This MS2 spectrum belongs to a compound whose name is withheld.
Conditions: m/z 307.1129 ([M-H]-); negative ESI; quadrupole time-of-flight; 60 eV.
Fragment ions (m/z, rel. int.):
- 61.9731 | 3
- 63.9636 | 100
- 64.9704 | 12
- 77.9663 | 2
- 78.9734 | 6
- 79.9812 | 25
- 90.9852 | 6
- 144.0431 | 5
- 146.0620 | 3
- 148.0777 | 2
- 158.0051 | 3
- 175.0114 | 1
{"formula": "C15H20N2O3S", "smiles": "CC(C)(C#N)CCS(=O)(=O)NC1c2ccccc2CC1O"}
